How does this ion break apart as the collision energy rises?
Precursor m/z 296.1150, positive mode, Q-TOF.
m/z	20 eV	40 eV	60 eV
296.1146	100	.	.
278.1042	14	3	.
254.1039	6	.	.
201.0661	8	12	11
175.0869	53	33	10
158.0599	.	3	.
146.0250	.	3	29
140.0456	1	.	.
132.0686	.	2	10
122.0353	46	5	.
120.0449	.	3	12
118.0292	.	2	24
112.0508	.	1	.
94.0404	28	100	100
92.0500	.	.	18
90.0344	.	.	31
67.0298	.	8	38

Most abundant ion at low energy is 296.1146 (C15H14N5O2+); at high energy it is 94.0404 (C4H4N3+).
{"adduct": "[M+H]+", "fragments": "278.1042 C15H12N5O+; 201.0661 C11H9N2O2+; 175.0869 C10H11N2O+; 132.0686 C8H8N2+; 122.0353 C5H4N3O+; 120.0449 C7H6NO+; 118.0292 C7H4NO+; 94.0404 C4H4N3+", "formula": "C15H13N5O2", "smiles": "Cc1cnc(-c2cccc(NC(=O)c3nccnc3N)c2)o1", "name": "3-amino-N-[3-(5-methyl-1,3-oxazol-2-yl)phenyl]pyrazine-2-carboxamide"}
